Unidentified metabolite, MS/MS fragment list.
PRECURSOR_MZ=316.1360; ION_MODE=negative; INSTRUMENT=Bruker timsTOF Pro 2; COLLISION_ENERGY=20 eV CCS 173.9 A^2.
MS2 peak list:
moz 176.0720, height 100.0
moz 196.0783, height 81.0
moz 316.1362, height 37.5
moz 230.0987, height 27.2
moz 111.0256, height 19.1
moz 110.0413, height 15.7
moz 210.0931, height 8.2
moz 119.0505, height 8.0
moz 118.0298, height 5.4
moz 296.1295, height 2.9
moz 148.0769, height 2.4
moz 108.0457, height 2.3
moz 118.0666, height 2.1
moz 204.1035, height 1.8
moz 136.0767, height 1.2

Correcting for [M-H]-, the parent compound comes out at 316.1360 + 1.0073 = 317.1433 Da.
Mass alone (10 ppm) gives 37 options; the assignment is C18H20FNO3, error +1.7 ppm, RDBE 9.
Reading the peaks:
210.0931 C11H13FNO2-, loss of C7H6O
196.0783 C10H11FNO2-, loss of C8H8O
176.0720 C10H10NO2-, loss of C8H9FO
119.0505 C8H7O-, loss of C10H12FNO2
111.0256 C6H4FO-, loss of C12H15NO2
The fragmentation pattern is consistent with CCC(Oc1ccccc1F)C(=O)NCCc1ccccc1O, formula C18H20FNO3.
